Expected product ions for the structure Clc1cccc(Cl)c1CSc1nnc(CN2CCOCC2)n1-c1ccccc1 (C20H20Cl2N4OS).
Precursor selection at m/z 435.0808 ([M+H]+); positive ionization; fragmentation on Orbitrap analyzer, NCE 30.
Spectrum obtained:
MAJOR:
100.0755, 313.0435
MODERATE:
348.0120, 158.9762, 435.0805, 336.0122
